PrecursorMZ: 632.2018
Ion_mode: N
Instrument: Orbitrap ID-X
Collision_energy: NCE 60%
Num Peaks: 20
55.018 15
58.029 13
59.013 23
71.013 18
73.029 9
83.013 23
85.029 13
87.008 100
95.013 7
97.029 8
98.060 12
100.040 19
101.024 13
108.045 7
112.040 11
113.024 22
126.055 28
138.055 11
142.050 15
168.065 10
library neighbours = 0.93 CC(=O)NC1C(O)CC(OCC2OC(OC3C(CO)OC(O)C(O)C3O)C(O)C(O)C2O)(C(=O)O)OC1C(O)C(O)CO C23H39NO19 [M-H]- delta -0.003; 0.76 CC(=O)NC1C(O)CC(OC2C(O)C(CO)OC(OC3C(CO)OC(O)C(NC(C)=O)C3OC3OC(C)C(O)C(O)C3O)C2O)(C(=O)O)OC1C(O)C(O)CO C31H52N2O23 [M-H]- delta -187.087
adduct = [M-H]-
formula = C23H39NO19
fragments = 142.050 C6H8NO3-, 126.055 C6H8NO2-, 113.024 C5H5O3-, 100.040 C4H6NO2-, 87.008 C3H3O3-, 83.013 C4H3O2-, 71.013 C3H3O2-, 59.013 C2H3O2-
class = Lipids and lipid-like molecules > Fatty Acyls
groups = carboxylic acid, amide, aldehyde, alcohol
smiles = CC(=O)NC1C(O)CC(OC2C(O)C(CO)OC(OC(C(O)CO)C(O)C(O)C=O)C2O)(C(=O)O)OC1C(O)C(O)CO
name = 3'-Sialyllactose
